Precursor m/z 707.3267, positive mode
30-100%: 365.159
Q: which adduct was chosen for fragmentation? [2M+Na]+. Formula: C18H22N4O3. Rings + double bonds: 10. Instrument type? Bruker timsTOF Pro 2. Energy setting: 20 eV. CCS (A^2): 272.6.
